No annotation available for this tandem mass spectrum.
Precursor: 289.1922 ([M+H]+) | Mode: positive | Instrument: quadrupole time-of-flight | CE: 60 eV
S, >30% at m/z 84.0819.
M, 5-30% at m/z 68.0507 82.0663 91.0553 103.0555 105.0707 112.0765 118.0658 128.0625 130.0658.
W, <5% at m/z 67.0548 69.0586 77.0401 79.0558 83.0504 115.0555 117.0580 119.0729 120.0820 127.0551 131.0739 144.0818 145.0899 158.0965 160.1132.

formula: C17H24N2O2
smiles: CC1CN(C(=O)C2(C)CCNC2)CC(c2ccccc2)O1
